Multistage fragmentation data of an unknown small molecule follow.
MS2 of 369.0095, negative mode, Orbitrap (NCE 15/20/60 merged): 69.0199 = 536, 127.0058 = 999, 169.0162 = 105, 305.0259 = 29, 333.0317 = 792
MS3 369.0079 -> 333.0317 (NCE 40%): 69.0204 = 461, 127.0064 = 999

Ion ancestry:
C13H11Cl2N6OS- -(ClH)-> C13H10ClN6OS-
What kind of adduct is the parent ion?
[M+Cl]-
What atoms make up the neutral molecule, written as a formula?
C13H11ClN6OS
Molecular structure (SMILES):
O=C(CC(c1ccsc1)n1cnnn1)Nc1ccc(Cl)cn1
